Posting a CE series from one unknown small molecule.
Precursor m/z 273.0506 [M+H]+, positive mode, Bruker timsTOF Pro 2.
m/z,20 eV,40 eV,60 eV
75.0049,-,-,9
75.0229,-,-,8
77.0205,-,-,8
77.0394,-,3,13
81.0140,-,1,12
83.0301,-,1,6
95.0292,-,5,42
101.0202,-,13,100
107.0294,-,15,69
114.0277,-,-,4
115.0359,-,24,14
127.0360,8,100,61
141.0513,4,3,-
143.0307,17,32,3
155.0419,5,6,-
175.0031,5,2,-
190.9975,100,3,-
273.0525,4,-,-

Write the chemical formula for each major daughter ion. 190.9975 C7H5F2O2S+, 127.0360 C7H5F2+, 115.0359 C6H5F2+, 107.0294 C7H4F+, 95.0292 C6H4F+
Proposed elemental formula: C11H10F2N2O2S
Annotated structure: Cc1cc(S(=O)(=O)NC2(C#N)CC2)c(F)cc1F
